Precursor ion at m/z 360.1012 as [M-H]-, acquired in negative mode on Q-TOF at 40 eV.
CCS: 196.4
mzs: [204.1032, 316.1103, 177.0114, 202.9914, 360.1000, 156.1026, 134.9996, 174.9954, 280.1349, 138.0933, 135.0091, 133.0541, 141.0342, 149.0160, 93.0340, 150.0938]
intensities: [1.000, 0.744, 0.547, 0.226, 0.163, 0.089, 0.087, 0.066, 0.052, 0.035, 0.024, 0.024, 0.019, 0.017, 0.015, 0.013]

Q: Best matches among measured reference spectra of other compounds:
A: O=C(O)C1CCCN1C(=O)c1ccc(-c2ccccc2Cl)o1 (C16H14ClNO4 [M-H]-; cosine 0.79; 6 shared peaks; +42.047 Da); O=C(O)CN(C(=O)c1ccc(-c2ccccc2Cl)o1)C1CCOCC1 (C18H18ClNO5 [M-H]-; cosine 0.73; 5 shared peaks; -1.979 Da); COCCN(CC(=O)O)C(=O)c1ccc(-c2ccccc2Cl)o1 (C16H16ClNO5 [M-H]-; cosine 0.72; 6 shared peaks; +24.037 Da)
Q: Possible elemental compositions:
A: C19H20ClNO4 (+1.1 ppm), C12H17ClF5N5 (-2.2 ppm), C12H19N5O6S (+8.0 ppm), C16H24ClNO4S (-8.3 ppm), C21H16FN3S (+9.9 ppm); 95 CHNOPSFCl formulas within 10 ppm
Q: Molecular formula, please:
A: C19H20ClNO4
Q: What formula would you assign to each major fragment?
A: 316.1103 C18H19ClNO2-; 204.1032 C12H14NO2-; 202.9914 C11H4ClO2-; 177.0114 C10H6ClO-; 156.1026 C8H14NO2-
Q: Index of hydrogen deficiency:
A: 10
Q: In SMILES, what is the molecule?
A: O=C(O)CCC1CCCN(C(=O)c2ccc(-c3ccccc3Cl)o2)C1
